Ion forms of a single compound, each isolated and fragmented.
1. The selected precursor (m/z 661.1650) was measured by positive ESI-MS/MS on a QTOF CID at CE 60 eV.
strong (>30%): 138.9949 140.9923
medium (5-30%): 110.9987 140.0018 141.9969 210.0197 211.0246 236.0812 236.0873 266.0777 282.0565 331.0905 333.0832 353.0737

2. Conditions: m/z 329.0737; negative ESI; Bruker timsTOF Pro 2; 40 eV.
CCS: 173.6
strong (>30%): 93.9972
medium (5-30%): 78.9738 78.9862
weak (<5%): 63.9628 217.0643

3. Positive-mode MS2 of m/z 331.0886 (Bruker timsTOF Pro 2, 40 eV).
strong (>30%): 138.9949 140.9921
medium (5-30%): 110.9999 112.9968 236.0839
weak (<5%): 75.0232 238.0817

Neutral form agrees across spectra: 330.0789 from 661.1650 as [2M+H]+, 330.0810 from 329.0737 as [M-H]-, 330.0813 from 331.0886 as [M+H]+.
FORMULA: C14H19ClN2O3S
FRAGMENTS: from the [M+H]+ precursor, 236.0839 C13H15ClNO+, 138.9949 C7H4ClO+, 110.9999 C6H4Cl+
SMILES: CS(=O)(=O)NCC1CCCCN1C(=O)c1ccccc1Cl
NAME: N-{[1-(2-chlorobenzoyl)piperidin-2-yl]methyl}methanesulfonamide
